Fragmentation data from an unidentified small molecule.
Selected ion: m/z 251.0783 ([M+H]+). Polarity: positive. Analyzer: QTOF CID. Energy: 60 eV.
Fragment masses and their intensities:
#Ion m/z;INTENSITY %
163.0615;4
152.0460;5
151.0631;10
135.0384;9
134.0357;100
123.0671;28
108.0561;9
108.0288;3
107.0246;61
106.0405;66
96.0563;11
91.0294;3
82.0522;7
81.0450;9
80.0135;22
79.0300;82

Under [M+H]+, neutral M equals 251.0783 - 1.0073 = 250.0710 Da.
There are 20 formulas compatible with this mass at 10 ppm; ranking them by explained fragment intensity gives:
C10H10N4O4 +3.3 ppm, 100%
C8H7FN8O -6.6 ppm, 98%
C10H10F4N2O -7.6 ppm, 97%
C10H11ClN6 -9.4 ppm, 97%
C6H14F3N2O3P +6.4 ppm, 90%
The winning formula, C10H10N4O4, shows a +3.3 ppm deviation and RDBE 8.
The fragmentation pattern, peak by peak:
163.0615 C7H7N4O+, loss of C3H4O3
151.0631 C6H7N4O+, loss of C4H4O3
134.0357 C6H4N3O+, loss of C4H7NO3
123.0671 C5H7N4+, loss of C5H4O4
108.0561 C5H6N3+, loss of C5H5NO4
106.0405 C5H4N3+, loss of C5H7NO4
80.0135 C4H2NO+, loss of C6H9N3O3
Pretty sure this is O=C(O)CCC(=O)Nc1ccc2[nH]c(=O)[nH]c2n1 - formula checks out as C10H10N4O4.
